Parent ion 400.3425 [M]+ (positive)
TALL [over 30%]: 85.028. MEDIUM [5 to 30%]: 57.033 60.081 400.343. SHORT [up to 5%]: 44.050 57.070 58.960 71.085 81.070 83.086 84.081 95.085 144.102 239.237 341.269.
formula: C23H46NO4+
fragments: 341.269 C20H37O4+, 85.028 C4H5O2+, 60.081 C3H10N+, 57.070 C4H9+, 57.033 C3H5O+
class: Fatty Acyls / Fatty acid esters
groups: carboxylic acid; ester; quaternary ammonium; long alkyl chain
smiles: CCCCCCCCCCCCCCCC(=O)OC(CC(=O)O)C[N+](C)(C)C
name: L-Palmitoylcarnitine
main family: Hominidae
instrument: Orbitrap ID-X
collision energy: stepped or merged NCE 20/30/60
